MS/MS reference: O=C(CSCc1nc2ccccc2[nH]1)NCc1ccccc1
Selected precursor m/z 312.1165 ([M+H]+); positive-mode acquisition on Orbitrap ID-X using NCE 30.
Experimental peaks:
TALL, above 30% of base peak: 163.032; 205.043. MEDIUM, 5-30%: 91.054; 131.060; 150.091; 256.054; 312.117. SHORT, below 5%: 132.068; 162.997; 177.048.
